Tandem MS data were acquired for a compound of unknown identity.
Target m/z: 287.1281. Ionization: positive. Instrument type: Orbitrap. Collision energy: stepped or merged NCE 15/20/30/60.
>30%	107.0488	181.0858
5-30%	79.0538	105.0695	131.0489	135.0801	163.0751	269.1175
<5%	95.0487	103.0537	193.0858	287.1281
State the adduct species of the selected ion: [M+H]+. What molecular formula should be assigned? C17H18O4. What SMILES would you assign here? COc1cccc(OC)c1C(=O)CCc1ccc(O)cc1. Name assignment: 1-(2,6-dimethoxyphenyl)-3-(4-hydroxyphenyl)propan-1-one.
